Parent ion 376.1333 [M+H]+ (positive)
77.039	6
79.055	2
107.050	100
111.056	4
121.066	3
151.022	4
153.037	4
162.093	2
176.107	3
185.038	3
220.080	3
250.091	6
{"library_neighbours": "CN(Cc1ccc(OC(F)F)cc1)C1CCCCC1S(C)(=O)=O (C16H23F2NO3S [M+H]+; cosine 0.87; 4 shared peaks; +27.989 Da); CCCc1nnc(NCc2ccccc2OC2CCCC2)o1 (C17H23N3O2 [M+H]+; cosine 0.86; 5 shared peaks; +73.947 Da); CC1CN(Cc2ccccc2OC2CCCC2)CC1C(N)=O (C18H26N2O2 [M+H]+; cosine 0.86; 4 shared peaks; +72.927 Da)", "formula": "C18H21N3O4S", "precursor_ion": "C18H22N3O4S+", "fragments": "250.091 C13H16NO2S+, 220.080 C12H14NOS+, 111.056 C5H7N2O+, 107.050 C7H7O+, 77.039 C6H5+", "diagnostic_ions": "77.039 = phenyl", "name": "N-cyclopropyl-N-[(3-hydroxyphenyl)methyl]-2-({[(5-methyl-1,2-oxazol-3-yl)carbamoyl]methyl}sulfanyl)acetamide", "smiles": "Cc1cc(NC(=O)CSCC(=O)N(Cc2cccc(O)c2)C2CC2)no1", "instrument": "Bruker timsTOF Pro 2", "collision_energy": "40 eV", "ccs": "180.3"}
